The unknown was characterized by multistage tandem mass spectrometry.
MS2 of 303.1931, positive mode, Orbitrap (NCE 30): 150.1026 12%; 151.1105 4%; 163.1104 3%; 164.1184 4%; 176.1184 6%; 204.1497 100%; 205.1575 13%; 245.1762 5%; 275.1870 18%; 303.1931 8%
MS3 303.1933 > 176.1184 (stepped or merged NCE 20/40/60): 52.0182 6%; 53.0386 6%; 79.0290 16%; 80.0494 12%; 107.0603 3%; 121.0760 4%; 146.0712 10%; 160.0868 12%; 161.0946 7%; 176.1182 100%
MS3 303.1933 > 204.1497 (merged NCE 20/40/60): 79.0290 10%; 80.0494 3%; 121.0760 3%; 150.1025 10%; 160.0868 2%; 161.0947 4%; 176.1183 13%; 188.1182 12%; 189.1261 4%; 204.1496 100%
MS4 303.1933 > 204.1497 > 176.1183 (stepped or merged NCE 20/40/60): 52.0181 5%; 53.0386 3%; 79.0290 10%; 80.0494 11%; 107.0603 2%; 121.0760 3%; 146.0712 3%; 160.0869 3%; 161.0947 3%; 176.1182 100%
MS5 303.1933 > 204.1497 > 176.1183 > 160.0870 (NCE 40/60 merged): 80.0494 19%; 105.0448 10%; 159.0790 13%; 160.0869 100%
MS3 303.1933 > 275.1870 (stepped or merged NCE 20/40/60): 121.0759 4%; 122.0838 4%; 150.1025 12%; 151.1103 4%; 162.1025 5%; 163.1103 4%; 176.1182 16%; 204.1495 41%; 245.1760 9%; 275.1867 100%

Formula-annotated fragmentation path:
C15H23N6O+ -(C5H9N3O)-> C10H14N3+
C15H23N6O+ -(C3H5N3O)-> C12H18N3+ -(C2H4)-> C10H14N3+ -(CH4)-> C9H10N3+
C15H23N6O+ -(N2)-> C15H23N4O+
adduct: [M+H]+
formula: C15H22N6O
smiles: CC(C)c1nccc(N2CCCC(n3cc(CO)nn3)C2)n1
